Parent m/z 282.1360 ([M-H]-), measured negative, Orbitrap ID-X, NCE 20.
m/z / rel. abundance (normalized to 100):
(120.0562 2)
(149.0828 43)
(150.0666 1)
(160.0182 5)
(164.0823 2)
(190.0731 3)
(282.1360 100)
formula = C15H17N5O
groups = amide; benzene ring; pyrazole
smiles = O=C(Nc1[nH]nc2c1c(CC)nn2C)c1ccc(C)cc1
